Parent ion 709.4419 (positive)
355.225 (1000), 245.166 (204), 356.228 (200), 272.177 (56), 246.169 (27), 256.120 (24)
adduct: [2M+H]+
neutral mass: 354.2168
formula: C19H26N6O
precursor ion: C38H53N12O2+
name: N-[(1-cyclopropyl-1H-1,2,3,4-tetrazol-5-yl)methyl]-2-methyl-4-(3-methylpiperidine-1-carbonyl)aniline
smiles: Cc1cc(C(=O)N2CCCC(C)C2)ccc1NCc1nnnn1C1CC1
instrument: Bruker timsTOF Pro 2
collision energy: 40 eV
ccs: 261.6
